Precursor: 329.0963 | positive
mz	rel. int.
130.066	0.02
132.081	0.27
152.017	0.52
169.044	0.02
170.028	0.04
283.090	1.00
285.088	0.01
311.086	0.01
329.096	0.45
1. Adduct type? [M+H]+
2. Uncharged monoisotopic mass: 328.0882
3. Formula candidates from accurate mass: C8H16F4N2O7 (-1.0 ppm), C17H16N2O3S (+2.6 ppm), C7H17ClF4N6S (+9.2 ppm); 79 CHNOPSFCl formulas within 10 ppm
4. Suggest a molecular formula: C17H16N2O3S
5. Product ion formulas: 283.090 C16H15N2OS+; 152.017 C7H6NOS+; 132.081 C9H10N+
6. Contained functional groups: carboxylic acid; amide; benzene ring; thiazole
7. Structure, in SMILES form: O=C(O)C1Cc2ccccc2CN1C(=O)c1csc(C2CC2)n1
8. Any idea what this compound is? 2-(2-cyclopropyl-1,3-thiazole-4-carbonyl)-1,2,3,4-tetrahydroisoquinoline-3-carboxylic acid
9. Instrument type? Bruker timsTOF Pro 2
10. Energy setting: 20 eV
11. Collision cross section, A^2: 176.3
